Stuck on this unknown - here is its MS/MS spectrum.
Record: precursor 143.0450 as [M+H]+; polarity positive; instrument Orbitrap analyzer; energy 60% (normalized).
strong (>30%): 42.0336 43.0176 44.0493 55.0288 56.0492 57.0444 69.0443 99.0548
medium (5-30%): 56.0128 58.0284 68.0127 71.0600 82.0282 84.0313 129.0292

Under [M+H]+, neutral M equals 143.0450 - 1.0073 = 142.0377 Da.
At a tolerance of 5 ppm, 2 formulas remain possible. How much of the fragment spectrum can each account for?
C3H8F2N2S +0.7 ppm, 43%
C5H6N2O3 -0.8 ppm, 100%
The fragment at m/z 99.0548 argues against C3H8F2N2S, since only C5H6N2O3 gives a fit, namely C4H7N2O+.
The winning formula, C5H6N2O3, shows a -0.8 ppm deviation and RDBE 4.
Observed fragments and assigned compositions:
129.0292 C4H5N2O3+, loss of CH2
99.0548 C4H7N2O+, loss of carbon dioxide (CO2)
84.0313 C3H4N2O+, loss of C2H3O2
82.0282 C4H4NO+, loss of CH3NO2
71.0600 C3H7N2+, loss of C2O3
69.0443 C3H5N2+, loss of C2H2O3
68.0127 C3H2NO+, loss of C2H5NO2
57.0444 C2H5N2+, loss of C3H2O3
55.0288 C2H3N2+, loss of C3H4O3
Answer: C5H6N2O3, Cn1c(C(=O)O)c[nH]c1=O
